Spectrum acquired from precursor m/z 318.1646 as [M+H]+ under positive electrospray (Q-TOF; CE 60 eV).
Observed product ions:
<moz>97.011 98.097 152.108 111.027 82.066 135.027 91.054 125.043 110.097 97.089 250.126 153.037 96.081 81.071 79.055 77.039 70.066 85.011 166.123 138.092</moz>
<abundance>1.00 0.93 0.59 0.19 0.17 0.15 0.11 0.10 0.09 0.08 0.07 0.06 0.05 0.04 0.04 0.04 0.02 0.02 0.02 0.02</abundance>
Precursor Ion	C17H24N3OS+
Fragments	152.108 C9H14NO+, 135.027 C8H7S+, 125.043 C7H9S+, 111.027 C6H7S+, 110.097 C7H12N+, 98.097 C6H12N+, 97.011 C5H5S+, 82.066 C5H8N+
Formula	C17H23N3OS
Rdbe	8
Smiles	C(C1CCCCN1C(=O)CCCc1cccs1)n1cccn1
